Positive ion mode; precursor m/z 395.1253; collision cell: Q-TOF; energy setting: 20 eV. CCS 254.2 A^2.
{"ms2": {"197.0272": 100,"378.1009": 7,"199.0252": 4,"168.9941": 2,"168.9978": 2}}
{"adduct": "[M+NH4]+", "formula": "C18H19NO6S", "smiles": "CCS(=O)(=O)c1ccccc1C(=O)Nc1cccc(OCC(=O)OC)c1", "name": "methyl 2-{3-[2-(ethanesulfonyl)benzamido]phenoxy}acetate"}
